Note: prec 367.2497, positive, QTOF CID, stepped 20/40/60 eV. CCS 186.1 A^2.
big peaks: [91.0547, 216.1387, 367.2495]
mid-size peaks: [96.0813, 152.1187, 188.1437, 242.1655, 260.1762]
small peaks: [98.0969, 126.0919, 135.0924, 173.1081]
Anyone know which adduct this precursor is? [M+H]+. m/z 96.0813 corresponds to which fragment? C6H10N+. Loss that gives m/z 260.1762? C7H9N. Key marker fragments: 91.0547 = benzyl/tropylium. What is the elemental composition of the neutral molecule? C22H30N4O. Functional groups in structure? amide, tertiary amine, benzene ring, piperidine, pyrazole. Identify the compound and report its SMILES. CC1(C(=O)N2CCCC(c3ccn[nH]3)C2)CCN(Cc2ccccc2)CC1.
